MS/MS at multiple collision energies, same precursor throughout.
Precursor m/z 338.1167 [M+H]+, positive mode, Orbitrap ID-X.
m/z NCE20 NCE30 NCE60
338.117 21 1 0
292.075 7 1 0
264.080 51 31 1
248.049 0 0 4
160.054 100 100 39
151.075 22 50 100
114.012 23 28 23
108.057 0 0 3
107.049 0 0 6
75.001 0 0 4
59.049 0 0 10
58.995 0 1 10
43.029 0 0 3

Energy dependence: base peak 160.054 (C5H10N3OS+) at low CE -> 151.075 (C9H11O2+) at high CE.
{"formula": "C15H19N3O4S", "smiles": "CCOCc1nnc(NC(=O)Cc2ccc(OC)c(OC)c2)s1"}
